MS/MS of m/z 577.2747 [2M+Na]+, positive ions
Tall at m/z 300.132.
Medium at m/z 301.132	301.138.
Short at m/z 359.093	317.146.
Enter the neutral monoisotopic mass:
277.1426
What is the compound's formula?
C14H19N3O3
What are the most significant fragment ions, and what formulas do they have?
300.132 C14H19N3NaO3+
Instrument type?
Bruker timsTOF Pro 2
Which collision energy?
20 eV
Collision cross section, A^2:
236.6
